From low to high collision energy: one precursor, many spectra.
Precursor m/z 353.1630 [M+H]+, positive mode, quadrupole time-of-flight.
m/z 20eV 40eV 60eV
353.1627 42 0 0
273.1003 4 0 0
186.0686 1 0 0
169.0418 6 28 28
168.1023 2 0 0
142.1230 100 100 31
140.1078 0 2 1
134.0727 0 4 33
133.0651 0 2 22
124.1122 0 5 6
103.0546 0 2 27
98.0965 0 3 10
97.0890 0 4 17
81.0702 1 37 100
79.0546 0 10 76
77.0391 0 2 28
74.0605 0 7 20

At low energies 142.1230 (C8H16NO+) dominates the spectrum; 81.0702 (C6H9+) does so at high energies.
Fragments: 169.0418 C9H10ClO+; 142.1230 C8H16NO+; 133.0651 C9H9O+; 103.0546 C8H7+; 97.0890 C6H11N+; 81.0702 C6H9+; 79.0546 C6H7+; 77.0391 C6H5+
Formula: C18H25ClN2O3
Smiles: C(CNC(=O)N1CCOC2(CCCC2)C1)c1ccc(OC)cc1Cl
